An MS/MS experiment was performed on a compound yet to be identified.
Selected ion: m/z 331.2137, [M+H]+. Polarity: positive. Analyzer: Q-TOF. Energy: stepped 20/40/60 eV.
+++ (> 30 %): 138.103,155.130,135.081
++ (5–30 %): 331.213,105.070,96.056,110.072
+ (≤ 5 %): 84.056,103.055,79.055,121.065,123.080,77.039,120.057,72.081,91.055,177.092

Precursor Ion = C18H27N4O2+
Fragments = 155.130 C7H15N4+, 138.103 C7H12N3+, 135.081 C9H11O+
Diagnostic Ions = 77.039 = phenyl
Formula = C18H26N4O2
Rdbe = 8
Groups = amide, methoxy, benzene ring
Smiles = COc1cccc(C(C)CC(=O)NC(c2nnc(C)[nH]2)C(C)C)c1
